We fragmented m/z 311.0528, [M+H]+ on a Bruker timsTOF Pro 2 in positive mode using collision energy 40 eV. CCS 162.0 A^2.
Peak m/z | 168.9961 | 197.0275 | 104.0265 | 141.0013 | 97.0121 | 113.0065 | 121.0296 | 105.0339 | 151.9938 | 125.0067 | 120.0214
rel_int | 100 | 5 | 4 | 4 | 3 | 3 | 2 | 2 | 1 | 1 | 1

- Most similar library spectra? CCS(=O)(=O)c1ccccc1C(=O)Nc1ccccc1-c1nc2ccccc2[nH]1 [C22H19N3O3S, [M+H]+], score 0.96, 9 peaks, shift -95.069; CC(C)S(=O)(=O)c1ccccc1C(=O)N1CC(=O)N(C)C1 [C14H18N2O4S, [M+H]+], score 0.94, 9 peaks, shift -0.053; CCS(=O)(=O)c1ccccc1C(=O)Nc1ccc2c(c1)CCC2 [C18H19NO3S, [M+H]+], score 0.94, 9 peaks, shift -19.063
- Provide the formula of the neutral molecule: C13H14N2O3S2
- Which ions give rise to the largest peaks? 197.0275 C9H9O3S+; 168.9961 C7H5O3S+; 104.0265 C7H4O+
- Any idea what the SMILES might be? CCS(=O)(=O)c1ccccc1C(=O)N=c1sccn1C
